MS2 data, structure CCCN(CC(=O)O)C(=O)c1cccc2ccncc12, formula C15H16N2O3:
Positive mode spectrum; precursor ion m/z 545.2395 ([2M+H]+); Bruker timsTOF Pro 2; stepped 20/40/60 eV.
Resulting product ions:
158.061 13 C10H8NO+
174.054 4
273.124 100 C15H17N2O3+
